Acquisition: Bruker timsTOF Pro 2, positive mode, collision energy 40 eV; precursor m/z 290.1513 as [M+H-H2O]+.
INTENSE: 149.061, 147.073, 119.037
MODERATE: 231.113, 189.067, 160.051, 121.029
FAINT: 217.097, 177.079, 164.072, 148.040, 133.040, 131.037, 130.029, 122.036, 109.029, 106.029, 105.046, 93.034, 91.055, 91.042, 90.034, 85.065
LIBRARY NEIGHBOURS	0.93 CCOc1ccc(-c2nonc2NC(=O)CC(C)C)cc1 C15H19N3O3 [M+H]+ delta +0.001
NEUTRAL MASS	307.1532
FORMULA	C15H21N3O4
GROUPS	amide; tertiary amine; pyridine; morpholine; pyrrolidine
SMILES	Cc1cc(O)cc(=O)n1CC(=O)N1CC2OCCN(C)C2C1
